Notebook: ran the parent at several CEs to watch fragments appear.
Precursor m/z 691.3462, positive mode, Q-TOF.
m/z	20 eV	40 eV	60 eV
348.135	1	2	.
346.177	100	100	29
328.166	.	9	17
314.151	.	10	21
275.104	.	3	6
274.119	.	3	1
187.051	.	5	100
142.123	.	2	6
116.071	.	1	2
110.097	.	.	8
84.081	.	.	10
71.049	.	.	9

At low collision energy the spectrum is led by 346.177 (C18H24N3O4+); at high energy, 187.051 (C10H7N2O2+) takes over.
What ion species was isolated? [2M+H]+
Which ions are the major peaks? 346.177 C18H24N3O4+; 328.166 C18H22N3O3+; 314.151 C17H20N3O3+; 187.051 C10H7N2O2+; 84.081 C5H10N+
Give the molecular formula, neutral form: C18H23N3O4
Structure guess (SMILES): c1(-c2nnc(C)o2)cccc(C(=O)N2CC(COC)OC(C)(C)C2)c1
